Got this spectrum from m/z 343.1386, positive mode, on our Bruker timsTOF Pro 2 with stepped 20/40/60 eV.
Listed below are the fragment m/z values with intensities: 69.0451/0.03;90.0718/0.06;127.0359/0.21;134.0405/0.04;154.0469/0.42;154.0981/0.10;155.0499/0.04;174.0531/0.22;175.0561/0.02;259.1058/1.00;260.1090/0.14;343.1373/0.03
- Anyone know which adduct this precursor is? [M+H]+
- Exercise: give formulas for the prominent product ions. 259.1058 C12H14F3N2O+; 174.0531 C8H7F3N+; 127.0359 C7H5F2+
- Which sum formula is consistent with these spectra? C15H17F3N4O2
- What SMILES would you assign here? CCN(CC(=O)Nc1ccccc1C(F)(F)F)Cc1nc(C)no1
- Substance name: 2-{ethyl[(3-methyl-1,2,4-oxadiazol-5-yl)methyl]amino}-N-[2-(trifluoromethyl)phenyl]acetamide
